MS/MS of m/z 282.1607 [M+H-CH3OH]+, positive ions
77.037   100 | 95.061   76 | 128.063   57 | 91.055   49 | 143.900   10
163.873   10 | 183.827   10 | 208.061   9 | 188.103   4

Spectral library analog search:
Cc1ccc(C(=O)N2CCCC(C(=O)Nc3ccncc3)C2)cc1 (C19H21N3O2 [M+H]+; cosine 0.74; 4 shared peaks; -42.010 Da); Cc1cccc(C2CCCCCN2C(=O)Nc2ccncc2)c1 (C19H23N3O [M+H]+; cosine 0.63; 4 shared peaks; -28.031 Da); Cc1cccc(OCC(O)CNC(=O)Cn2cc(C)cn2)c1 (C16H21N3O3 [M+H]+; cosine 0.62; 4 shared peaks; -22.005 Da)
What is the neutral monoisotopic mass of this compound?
313.1790
Candidate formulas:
C9H25FN7O2P (+1.6 ppm), C18H23N3O2 (+2.0 ppm), C13H24ClN7 (+4.7 ppm), C11H28N3O5P (+9.5 ppm); 26 CHNOPSFCl formulas within 10 ppm
Elemental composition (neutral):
C18H23N3O2
Going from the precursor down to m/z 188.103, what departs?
C5H6N2
Q: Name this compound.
3-(methoxymethyl)-N,1-dimethyl-N-[(1-phenylcyclopropyl)methyl]-1H-pyrazole-4-carboxamide
Structure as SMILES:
COCc1nn(C)cc1C(=O)N(C)CC1(c2ccccc2)CC1
MS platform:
Bruker timsTOF Pro 2
Which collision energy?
60 eV
